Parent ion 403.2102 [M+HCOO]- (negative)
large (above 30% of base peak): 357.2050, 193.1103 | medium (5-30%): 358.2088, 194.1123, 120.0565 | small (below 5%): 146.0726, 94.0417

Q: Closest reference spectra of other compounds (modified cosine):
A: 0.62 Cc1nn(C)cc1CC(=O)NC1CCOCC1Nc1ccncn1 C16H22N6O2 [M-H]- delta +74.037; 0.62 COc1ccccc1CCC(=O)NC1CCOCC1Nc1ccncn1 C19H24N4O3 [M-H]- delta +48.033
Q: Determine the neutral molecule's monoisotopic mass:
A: 358.2117
Q: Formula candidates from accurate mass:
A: C18H26N6O2 (+0.8 ppm), C26H27F (+6.5 ppm), C12H31ClN6O4 (+6.9 ppm), C11H31N6O5P (+7.4 ppm), C16H33F2O4P (+9.9 ppm); 41 CHNOPSFCl formulas within 10 ppm
Q: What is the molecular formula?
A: C18H26N6O2
Q: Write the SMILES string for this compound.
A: Cc1nn(C)c(C)c1CCC(=O)NC1CCOCC1Nc1ccncn1
Q: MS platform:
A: Bruker timsTOF Pro 2
Q: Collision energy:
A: stepped 20/40/60 eV
Q: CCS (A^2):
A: 194.6
